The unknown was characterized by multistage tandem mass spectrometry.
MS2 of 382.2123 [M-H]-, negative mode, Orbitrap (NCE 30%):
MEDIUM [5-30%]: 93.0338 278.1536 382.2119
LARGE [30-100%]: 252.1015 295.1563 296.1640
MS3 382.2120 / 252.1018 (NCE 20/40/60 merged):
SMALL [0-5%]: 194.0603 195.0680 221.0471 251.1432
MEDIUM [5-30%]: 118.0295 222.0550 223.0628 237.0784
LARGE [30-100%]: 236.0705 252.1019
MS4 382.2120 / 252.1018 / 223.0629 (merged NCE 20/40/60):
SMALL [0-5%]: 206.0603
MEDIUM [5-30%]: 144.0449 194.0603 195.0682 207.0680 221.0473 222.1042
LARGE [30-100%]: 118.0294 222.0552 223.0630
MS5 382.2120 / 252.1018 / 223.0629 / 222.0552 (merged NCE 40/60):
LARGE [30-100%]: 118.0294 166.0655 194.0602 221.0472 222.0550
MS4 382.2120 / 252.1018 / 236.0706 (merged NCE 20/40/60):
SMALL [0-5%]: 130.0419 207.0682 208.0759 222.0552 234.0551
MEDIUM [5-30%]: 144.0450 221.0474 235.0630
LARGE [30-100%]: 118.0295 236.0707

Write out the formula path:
C22H28N3O3-, minus C6H14N2O gives C16H14NO2-, minus C2H5 gives C14H9NO2-, minus H gives C14H8NO2-
C22H28N3O3-, minus C6H14N2O gives C16H14NO2-, minus CH4 gives C15H10NO2-
{"formula": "C22H29N3O3", "smiles": "CC(C)c1cccc(C(C)C)c1NC(=O)c1ccc(OC(C)C(=O)NN)cc1"}
